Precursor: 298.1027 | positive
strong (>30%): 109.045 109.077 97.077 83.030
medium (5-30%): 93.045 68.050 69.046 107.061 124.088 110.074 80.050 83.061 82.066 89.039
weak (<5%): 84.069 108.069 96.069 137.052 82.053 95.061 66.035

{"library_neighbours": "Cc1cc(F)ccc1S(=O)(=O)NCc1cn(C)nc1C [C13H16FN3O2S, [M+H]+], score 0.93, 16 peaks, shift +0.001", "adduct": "[M+H]+", "formula": "C13H16FN3O2S", "precursor_ion": "C13H17FN3O2S+", "fragments": "109.077 C6H9N2+, 109.045 C7H6F+, 97.077 C5H9N2+", "smiles": "Cc1ccc(S(=O)(=O)NCc2c(C)n[nH]c2C)cc1F", "instrument": "Bruker timsTOF Pro 2", "collision_energy": "60 eV", "ccs": "170.0"}
